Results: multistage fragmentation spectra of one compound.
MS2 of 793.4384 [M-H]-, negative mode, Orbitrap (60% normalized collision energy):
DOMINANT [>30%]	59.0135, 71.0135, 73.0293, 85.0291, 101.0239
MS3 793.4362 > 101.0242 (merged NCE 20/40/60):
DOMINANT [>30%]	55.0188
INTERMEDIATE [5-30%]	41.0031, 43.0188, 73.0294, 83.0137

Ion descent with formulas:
C42H65O14- -(C38H60O11)-> C4H5O3-
FORMULA	C42H66O14
SMILES	CC1CCC2(C(=O)O)CCC3(C(=O)O)C(=CCC4C5(C)CCC(OC6OC(C)C(O)C(OC7OC(CO)C(O)C(O)C7O)C6O)C(C)(C)C5CCC43C)C2C1C
NAME	Quinovic acid glycoside 2
